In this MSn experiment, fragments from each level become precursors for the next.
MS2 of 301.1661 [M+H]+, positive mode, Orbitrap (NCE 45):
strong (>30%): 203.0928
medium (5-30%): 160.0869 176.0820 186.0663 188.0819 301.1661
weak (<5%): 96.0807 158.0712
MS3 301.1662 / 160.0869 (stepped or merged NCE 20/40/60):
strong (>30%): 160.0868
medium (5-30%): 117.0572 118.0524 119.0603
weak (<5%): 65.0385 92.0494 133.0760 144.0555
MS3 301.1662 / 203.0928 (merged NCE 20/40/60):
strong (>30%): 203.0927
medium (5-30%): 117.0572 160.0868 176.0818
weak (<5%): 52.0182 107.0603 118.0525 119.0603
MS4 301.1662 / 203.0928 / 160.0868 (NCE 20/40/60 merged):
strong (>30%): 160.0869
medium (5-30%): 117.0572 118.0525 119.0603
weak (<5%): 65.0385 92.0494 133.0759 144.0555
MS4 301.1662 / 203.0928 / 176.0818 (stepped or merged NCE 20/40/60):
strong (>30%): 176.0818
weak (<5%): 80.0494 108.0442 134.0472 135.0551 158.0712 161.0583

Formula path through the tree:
C16H21N4O2+, minus C7H11NO2 gives C9H10N3+
C16H21N4O2+, minus C6H10O gives C10H11N4O+, minus CHNO gives C9H10N3+
C16H21N4O2+, minus C6H10O gives C10H11N4O+, minus CHN gives C9H10N3O+
1. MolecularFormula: C16H20N4O2
2. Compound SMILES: Cn1cc(-c2cncc(C(=O)NC3CCC(O)CC3)c2)cn1
3. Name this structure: 5-(1-methyl-1H-pyrazol-4-yl)-N-[(1r,4r)-4-hydroxycyclohexyl]pyridine-3-carboxamide
